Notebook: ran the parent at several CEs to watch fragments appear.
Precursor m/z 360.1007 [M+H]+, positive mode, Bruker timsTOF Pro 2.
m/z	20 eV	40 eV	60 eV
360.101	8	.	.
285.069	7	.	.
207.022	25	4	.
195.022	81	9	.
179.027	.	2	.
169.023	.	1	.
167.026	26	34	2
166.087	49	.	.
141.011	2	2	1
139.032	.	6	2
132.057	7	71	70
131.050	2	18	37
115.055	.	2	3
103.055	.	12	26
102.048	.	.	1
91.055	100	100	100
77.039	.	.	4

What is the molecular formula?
C19H18ClNO4
Propose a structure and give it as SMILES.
c1(Cl)ccc2c(c1)CC(C(=O)N(CC(=O)O)Cc1ccccc1)CO2
